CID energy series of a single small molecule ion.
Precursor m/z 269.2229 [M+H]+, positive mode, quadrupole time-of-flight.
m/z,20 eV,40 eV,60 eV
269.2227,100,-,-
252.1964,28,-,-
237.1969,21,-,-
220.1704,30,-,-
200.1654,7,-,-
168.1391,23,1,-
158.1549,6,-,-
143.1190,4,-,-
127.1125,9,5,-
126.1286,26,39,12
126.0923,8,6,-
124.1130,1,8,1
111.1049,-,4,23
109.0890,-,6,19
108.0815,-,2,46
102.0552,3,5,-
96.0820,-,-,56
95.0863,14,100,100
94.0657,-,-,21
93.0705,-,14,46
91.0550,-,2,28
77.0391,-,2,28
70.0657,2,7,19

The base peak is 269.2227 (C15H29N2O2+) when the collision energy is low and 95.0863 (C7H11+) when it is high.
Fragments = 252.1964 C15H26NO2+, 237.1969 C14H25N2O+, 220.1704 C14H22NO+, 168.1391 C10H18NO+, 126.1286 C8H16N+, 111.1049 C7H13N+, 109.0890 C7H11N+, 108.0815 C7H10N+
Formula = C15H28N2O2
Smiles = COC1(C)CC(N(C)C(=O)CC2(N)CCC2)C1(C)C
